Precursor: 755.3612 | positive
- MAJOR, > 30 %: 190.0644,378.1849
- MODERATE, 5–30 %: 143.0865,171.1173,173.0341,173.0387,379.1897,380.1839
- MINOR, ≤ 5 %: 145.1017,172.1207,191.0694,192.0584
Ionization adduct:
[2M+H]+
Best-fit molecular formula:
C19H27N3O3S
What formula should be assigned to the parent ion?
C38H55N6O6S2+
Give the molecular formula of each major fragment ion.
378.1849 C19H28N3O3S+, 190.0644 C6H12N3O2S+, 171.1173 C13H15+, 145.1017 C11H13+, 143.0865 C11H11+
Unsaturation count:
8
Proposed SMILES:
Cc1ccccc1C1(CNS(=O)(=O)c2c(C)nn(C)c2C)CCOCC1
Name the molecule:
1,3,5-trimethyl-N-{[4-(2-methylphenyl)oxan-4-yl]methyl}-1H-pyrazole-4-sulfonamide
Instrument:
Bruker timsTOF Pro 2
Which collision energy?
40 eV
CCS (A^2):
274.0
